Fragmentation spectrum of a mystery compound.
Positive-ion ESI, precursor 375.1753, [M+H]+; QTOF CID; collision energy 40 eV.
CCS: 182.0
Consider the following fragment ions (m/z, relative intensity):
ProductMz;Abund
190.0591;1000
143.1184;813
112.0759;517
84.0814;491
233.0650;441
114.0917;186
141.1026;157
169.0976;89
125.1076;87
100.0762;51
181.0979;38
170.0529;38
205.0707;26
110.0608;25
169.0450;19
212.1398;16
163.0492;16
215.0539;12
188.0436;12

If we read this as [M+H]+, the neutral should be 375.1753 - 1.0073 = 374.1680 Da.
Accurate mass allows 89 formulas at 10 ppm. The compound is C15H21F3N6O2 (+0.6 ppm, 7 rings plus double bonds).
Annotated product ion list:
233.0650 C8H8F3N4O+, loss of C7H14N2O
190.0591 C7H7F3N3+, loss of C8H15N3O2
143.1184 C7H15N2O+, loss of C8H7F3N4O
141.1026 C7H13N2O+, loss of C8H9F3N4O
114.0917 C6H12NO+, loss of C9H10F3N5O
112.0759 C6H10NO+, loss of C9H12F3N5O
84.0814 C5H10N+, loss of C10H12F3N5O2; tetrahydropyridinium (piperidine type)
Structure: CNC(=O)C1CCCN(C(=O)NCCNc2nccc(C(F)(F)F)n2)C1 (C15H21F3N6O2).
